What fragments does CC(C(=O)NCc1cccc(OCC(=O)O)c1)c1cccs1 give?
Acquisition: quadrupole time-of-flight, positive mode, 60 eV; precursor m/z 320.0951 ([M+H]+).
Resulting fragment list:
+++ >30%: 77.039 [C6H5+] 107.049 [C7H7O+] | ++ 5-30%: 79.054 [C6H7+] 91.055 [C7H7+] 111.027 [C6H7S+] | + <5%: 85.012 [C4H5S+] 89.039 [C7H5+] 90.047 [C7H6+] 165.055 [C9H9O3+]
CCS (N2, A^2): 173.8
